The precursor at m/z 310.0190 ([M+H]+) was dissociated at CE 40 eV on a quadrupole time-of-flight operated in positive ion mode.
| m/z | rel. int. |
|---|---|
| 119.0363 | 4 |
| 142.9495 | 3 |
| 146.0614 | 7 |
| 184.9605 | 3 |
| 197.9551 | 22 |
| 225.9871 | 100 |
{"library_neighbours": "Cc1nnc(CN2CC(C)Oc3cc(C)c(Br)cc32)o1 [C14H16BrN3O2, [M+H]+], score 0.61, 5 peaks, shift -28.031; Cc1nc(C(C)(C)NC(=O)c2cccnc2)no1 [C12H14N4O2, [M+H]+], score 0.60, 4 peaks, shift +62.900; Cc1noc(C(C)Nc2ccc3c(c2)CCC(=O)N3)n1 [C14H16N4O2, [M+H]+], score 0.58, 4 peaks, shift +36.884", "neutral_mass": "309.0113", "formula": "C12H12BrN3O2", "fragments": "225.9871 C9H9BrNO+, 197.9551 C7H5BrNO+, 146.0614 C9H8NO+", "smiles": "C(c1nnc(C)o1)N1CCOc2ccc(Br)cc21", "name": "6-bromo-4-[(5-methyl-1,3,4-oxadiazol-2-yl)methyl]-3,4-dihydro-2H-1,4-benzoxazine"}
